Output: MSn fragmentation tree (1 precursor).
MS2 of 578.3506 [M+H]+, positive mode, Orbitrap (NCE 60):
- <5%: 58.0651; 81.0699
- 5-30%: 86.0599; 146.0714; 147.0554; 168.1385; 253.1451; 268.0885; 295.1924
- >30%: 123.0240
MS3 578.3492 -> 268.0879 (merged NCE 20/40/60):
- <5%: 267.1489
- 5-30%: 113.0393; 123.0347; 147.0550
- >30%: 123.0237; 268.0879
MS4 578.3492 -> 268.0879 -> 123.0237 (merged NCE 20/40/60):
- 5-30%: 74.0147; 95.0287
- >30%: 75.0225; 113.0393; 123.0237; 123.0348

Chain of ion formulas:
C33H45FN5O3+ -(C18H34N2O2)-> C15H11FN3O+ -(C8H7N3)-> C7H4FO+
Question: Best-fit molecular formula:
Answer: C33H44FN5O3
Question: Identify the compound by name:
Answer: Belizatinib
Question: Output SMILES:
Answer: Fc1ccc(C(=O)Nc2nc3ccc(CN4CCC(C(C)(C)O)CC4)cc3n2C2CCC(C(=O)NC(C)C)CC2)cc1
